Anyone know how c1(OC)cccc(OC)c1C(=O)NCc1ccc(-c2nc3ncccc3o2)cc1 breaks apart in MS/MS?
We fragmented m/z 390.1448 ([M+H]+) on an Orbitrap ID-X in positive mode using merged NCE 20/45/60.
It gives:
|n|peak_mz|Intensity %|assignment|
|---:|---:|---:|---:|
|1|390.1451|100|C22H20N3O4+|
|2|165.0544|95|C9H9O3+|
|3|209.0708|43|C13H9N2O+|
|4|225.0896|21||
|5|224.0817|18|C13H10N3O+|
|6|150.0308|12||
|7|151.0386|4|C8H7O3+|
|8|122.0358|3||
